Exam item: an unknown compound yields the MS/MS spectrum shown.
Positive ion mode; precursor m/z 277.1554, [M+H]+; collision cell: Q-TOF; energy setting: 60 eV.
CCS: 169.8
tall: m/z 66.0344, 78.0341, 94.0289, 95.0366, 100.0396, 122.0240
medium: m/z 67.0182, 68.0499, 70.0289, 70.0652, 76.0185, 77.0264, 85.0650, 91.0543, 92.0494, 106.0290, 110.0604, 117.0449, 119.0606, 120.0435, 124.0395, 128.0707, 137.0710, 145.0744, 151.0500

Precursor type [M+H]+; M(neutral) = 277.1554 - 1.0073 = 276.1481 Da.
For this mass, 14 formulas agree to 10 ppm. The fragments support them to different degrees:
C15H20N2O3 +2.6 ppm, 100%
C13H17FN6 -6.3 ppm, 70%
C9H21N6O2P +6.4 ppm, 82%
C8H17FN8O2 +8.2 ppm, 82%
C15H20N2O3 (+2.6 ppm, RDBE 7) gives the best fit to the product ions.
Peak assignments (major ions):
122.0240 C6H4NO2+, loss of C9H17NO
100.0396 C4H6NO2+, loss of C11H15NO
95.0366 C5H5NO+, loss of C10H16NO2
94.0289 C5H4NO+, loss of C10H17NO2
78.0341 C5H4N+, loss of C10H17NO3
76.0185 C5H2N+, loss of C10H19NO3
70.0289 C3H4NO+, loss of C12H17NO2
67.0182 C4H3O+, loss of C11H18N2O2
66.0344 C4H4N+, loss of C11H17NO3
Fragmentation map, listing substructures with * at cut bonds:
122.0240 *Oc1cc(C(*)=O)ccn1
94.0289 *Oc1cc(*)ccn1
78.0341 *c1ccnc(*)c1
76.0185 *c1ccnc(*)c1
Note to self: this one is C1CCC1Oc1cc(C(=O)N2CCC(OC)C2)ccn1, C15H20N2O3.
